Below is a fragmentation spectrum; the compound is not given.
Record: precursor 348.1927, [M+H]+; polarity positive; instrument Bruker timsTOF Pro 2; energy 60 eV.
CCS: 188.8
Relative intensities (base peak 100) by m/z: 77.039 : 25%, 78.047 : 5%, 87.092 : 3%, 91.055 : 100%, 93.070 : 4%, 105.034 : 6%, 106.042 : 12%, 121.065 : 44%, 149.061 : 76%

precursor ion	C18H26N3O4+
formula	C18H25N3O4
smiles	COc1cc(C(=O)NCCC(=O)N2CCN(C(C)=O)CC2)ccc1C
